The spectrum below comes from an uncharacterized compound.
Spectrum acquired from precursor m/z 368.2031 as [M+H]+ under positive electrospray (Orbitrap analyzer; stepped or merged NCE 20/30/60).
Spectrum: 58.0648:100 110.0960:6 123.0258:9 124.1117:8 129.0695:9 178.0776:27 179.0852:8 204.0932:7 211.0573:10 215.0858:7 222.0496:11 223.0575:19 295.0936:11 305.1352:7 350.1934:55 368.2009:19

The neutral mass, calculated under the [M+H]+ assumption, is 368.2031 - 1.0073 = 367.1958 Da.
Filtering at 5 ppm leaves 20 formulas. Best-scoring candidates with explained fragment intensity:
C13H27F2N7OS -2.1 ppm, 78%
C15H25N7O4 -2.7 ppm, 74%
C23H29NOS -3.2 ppm, 94%
Consensus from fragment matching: C23H29NOS (-3.2 ppm error, RDBE 10).
Taking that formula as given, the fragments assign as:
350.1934 C23H28NS+, loss of water (H2O)
223.0575 C15H11S+, loss of C8H19NO
222.0496 C15H10S+, loss of C8H20NO
211.0573 C14H11S+, loss of C9H19NO
179.0852 C14H11+, loss of C9H19NOS
178.0776 C14H10+, loss of C9H20NOS
129.0695 C10H9+, loss of C13H21NOS
123.0258 C7H7S+, loss of C16H23NO
58.0648 C3H8N+, loss of C20H22OS; dimethyliminium
Pieces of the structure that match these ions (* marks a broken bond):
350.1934 *C1(C2CCCCC2CN(C)C)c2ccccc2CSc2ccccc21
211.0573 *C1(*)c2ccccc2CSc2ccccc21
58.0648 *CN(C)C
Hence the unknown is CN(C)CC1CCCCC1C1(O)c2ccccc2CSc2ccccc21, corresponding to C23H29NOS.
